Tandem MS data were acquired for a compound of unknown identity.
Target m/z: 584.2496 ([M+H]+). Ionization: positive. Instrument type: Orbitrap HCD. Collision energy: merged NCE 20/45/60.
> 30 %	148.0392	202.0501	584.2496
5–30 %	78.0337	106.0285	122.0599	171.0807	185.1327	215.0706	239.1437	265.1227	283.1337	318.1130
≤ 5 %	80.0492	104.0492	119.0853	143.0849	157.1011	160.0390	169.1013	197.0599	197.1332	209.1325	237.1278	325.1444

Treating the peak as [M+H]+ leaves a neutral of 584.2496 - 1.0073 = 583.2423 Da.
Considering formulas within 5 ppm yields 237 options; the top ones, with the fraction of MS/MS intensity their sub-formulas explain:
C27H34ClN9O4 +0.2 ppm, 100%
C24H37N7O8S -0.2 ppm, 100%
C31H37NO10 +1.0 ppm, 100%
Fragment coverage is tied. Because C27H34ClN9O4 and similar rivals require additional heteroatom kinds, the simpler C31H37NO10 is chosen (+1.0 ppm; RDBE 14).
Reading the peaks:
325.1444 C20H21O4+, loss of C11H17NO6
318.1130 C20H16NO3+, loss of C11H22O7
202.0501 C11H8NO3+, loss of C20H30O7
160.0390 C9H6NO2+, loss of C22H32O8
119.0853 C9H11+, loss of C22H27NO10
80.0492 C5H6N+, loss of C26H32O10
78.0337 C5H4N+, loss of C26H34O10
Here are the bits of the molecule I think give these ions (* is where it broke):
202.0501 *c1cc(-c2cccnc2)oc(=O)c1C(*)O
80.0492 *c1cccnc1
78.0337 *c1cccnc1
Taken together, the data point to Pyripyropene A (C31H37NO10; CC(=O)OCC1(C)C(OC(C)=O)CCC2(C)C1CC(OC(C)=O)C1(C)Oc3cc(-c4cccnc4)oc(=O)c3C(O)C21).
